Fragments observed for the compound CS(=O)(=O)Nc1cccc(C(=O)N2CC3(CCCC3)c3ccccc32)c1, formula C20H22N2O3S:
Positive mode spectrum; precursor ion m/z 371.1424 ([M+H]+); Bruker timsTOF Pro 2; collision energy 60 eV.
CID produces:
mz,intensity,formula
91.042,92,C6H5N+
92.050,35,C6H6N+
108.045,39,
119.037,100,C7H5NO+
170.028,19,C7H8NO2S+
198.024,50,C8H8NO3S+
223.088,31,C14H11N2O+
291.150,30,C19H19N2O+
CCS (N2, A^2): 188.1
